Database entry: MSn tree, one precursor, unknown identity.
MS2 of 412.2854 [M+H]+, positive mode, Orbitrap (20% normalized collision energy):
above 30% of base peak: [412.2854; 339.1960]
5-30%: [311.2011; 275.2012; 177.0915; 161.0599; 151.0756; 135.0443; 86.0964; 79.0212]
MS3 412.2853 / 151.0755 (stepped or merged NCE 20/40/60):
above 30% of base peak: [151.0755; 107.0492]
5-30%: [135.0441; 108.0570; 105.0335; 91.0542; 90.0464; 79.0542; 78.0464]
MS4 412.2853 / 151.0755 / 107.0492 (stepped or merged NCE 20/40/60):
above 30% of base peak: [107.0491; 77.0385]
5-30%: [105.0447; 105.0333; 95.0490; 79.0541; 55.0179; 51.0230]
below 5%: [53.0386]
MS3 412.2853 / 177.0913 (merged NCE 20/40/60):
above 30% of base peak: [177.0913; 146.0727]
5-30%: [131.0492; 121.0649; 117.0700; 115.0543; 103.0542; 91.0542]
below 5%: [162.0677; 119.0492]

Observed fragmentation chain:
C26H38NO3+, minus C15H25NO gives C11H13O2+
FORMULA	C26H37NO3
CLASS	Organoheterocyclic compounds / Benzodioxoles
SMILES	c1c(C=CCCCCCCCCC=CC=CC(=O)NCC(C)C)ccc2c1OCO2
NAME	Brachystamide b
